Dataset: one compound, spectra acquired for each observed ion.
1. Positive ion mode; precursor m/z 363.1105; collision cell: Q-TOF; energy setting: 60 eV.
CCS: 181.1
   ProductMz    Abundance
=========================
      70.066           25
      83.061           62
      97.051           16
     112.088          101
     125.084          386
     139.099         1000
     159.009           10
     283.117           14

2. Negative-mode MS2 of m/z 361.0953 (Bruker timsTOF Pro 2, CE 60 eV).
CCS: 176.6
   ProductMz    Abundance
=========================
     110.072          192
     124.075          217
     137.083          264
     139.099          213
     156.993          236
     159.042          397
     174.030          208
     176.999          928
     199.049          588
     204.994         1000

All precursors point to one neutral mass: 362.1032 from 363.1105 as [M+H]+; 362.1026 from 361.0953 as [M-H]-.
{"formula": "C14H17F3N4O2S", "fragments": "from the [M+H]+ precursor, 112.088 C5H10N3+", "smiles": "Cc1cc(C(F)(F)F)ccc1S(=O)(=O)Nc1nc(C(C)C)nn1C"}
